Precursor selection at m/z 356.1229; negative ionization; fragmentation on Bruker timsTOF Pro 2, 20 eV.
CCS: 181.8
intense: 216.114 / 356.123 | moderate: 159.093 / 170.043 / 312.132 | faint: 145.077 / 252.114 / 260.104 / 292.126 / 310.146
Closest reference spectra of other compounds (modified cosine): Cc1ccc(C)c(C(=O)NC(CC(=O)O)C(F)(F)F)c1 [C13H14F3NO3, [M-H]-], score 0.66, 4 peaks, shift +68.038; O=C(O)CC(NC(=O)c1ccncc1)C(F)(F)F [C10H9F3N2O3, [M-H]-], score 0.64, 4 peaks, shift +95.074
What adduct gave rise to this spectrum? [M-H]-
What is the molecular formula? C16H18F3N3O3
Please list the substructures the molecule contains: carboxylic acid, amide, benzene ring, imidazole, trifluoromethyl
Annotated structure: C(C(=O)O)N(CCC(F)(F)F)C(=O)Cn1c(CC)nc2ccccc21
